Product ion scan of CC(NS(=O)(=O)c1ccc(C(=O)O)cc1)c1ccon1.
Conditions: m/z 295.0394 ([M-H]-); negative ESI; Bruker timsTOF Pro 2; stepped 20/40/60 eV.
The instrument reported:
68.013/13 76.031/16 139.993/61 156.012/7 175.018/5 180.012/5
182.028/30 209.039/6 226.018/7 251.049/100 253.028/3 295.039/30
Collision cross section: 175.2
